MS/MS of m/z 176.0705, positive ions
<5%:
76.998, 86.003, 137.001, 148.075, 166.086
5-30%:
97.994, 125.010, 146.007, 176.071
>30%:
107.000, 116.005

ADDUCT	[M+H-H2O]+
CANDIDATE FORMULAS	C10H11NO3 (-0.5 ppm), C8H13F2NS (+0.6 ppm), C5H12ClN5O (+3.9 ppm)
FORMULA	C10H11NO3
SMILES	c1(C(=O)O)cccc(NC(=O)CC)c1
INSTRUMENT	Orbitrap ID-X
COLLISION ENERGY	NCE 20
